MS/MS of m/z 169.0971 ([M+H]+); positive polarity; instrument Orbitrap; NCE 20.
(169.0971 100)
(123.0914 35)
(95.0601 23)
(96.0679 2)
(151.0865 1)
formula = C8H12N2O2
precursor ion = C8H13N2O2+
smiles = CC(Cc1ccnn1C)C(=O)O
